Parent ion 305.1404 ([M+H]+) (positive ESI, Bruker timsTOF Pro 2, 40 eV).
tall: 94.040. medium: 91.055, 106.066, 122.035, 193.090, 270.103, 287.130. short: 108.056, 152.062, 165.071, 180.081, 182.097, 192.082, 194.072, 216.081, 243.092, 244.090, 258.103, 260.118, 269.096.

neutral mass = 304.1324
formula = C18H16N4O
precursor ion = C18H17N4O+
fragments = 193.090 C14H11N+; 94.040 C4H4N3+; 91.055 C7H7+
smiles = Nc1nccnc1C(=O)Nc1ccccc1Cc1ccccc1
